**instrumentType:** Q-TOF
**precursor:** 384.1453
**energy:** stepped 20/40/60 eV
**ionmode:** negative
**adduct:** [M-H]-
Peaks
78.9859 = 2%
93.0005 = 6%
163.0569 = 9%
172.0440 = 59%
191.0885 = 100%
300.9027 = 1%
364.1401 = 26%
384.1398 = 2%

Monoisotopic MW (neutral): 385.1523
Calculated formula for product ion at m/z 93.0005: C2H5O2S-
What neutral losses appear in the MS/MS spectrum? FH (hydrogen fluoride) to 364.1401
What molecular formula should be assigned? C19H25F2NO3S
What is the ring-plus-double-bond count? 7
In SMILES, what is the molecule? C1CCCCC1(NC(=O)CC1CCCS(=O)(=O)C1)c1ccc(F)cc1F
